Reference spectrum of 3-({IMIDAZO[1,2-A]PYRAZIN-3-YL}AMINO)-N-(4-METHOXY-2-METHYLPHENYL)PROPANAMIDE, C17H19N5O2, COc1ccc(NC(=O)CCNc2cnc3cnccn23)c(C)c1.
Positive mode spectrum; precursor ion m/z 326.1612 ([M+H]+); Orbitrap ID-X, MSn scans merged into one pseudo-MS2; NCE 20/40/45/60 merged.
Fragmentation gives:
326.1613/80%|180.1019/2%|147.0662/100%|136.0754/3%|120.0554/7%|119.0476/10%|108.0553/11%|95.0602/5%|93.0445/4%|92.0368/2%|80.0368/16%|53.0259/3%|52.0181/3%
